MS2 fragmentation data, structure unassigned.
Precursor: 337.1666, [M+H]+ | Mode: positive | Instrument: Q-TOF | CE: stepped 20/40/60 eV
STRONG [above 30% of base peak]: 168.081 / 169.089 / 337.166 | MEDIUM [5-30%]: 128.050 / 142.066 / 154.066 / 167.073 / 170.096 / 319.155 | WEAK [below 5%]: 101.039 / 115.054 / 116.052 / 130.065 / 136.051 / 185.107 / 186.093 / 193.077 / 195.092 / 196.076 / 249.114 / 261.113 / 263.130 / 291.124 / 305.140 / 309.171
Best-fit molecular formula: C19H20N4O2. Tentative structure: COCCn1ccc(NC(=O)c2cc(C3CC3)nc3ccccc23)n1. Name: 2-cyclopropyl-N-[1-(2-methoxyethyl)-1H-pyrazol-3-yl]quinoline-4-carboxamide.
